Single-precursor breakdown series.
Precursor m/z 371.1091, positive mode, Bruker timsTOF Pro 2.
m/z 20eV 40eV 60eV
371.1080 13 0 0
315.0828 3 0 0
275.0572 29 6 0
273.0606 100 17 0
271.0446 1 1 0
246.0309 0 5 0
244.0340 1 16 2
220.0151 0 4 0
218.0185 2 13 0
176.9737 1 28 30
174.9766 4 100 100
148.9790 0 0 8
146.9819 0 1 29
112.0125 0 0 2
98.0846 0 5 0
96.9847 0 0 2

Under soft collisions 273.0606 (C12H12ClF2N2O+) leads; under hard collisions 174.9766 (C7H2ClF2O+) leads.
Which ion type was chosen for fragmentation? [M+H]+
What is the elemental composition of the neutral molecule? C16H17ClF2N4O2
Deduced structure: CCc1nc(CN2CCN(C(=O)c3cc(F)c(F)cc3Cl)CC2)no1
Name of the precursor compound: 1-(2-chloro-4,5-difluorobenzoyl)-4-[(5-ethyl-1,2,4-oxadiazol-3-yl)methyl]piperazine
